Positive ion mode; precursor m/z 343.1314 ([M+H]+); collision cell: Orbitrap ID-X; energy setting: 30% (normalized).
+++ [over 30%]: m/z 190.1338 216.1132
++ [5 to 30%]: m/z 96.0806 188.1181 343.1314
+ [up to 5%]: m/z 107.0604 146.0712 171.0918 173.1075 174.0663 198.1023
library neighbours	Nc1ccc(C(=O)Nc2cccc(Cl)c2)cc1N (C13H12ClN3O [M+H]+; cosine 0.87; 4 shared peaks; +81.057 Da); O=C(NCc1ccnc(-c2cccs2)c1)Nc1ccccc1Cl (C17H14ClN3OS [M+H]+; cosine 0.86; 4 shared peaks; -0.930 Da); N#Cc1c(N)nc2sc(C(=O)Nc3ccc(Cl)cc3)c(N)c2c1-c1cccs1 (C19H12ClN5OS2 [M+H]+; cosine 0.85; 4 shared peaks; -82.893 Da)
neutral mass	342.1247
formula	C18H19ClN4O
precursor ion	C18H20ClN4O+
groups	urea, benzene ring, pyridine, pyrrolidine, aryl chloride
smiles	O=C(Nc1ccccc1Cl)N1CCC2CN(c3ccccn3)CC21
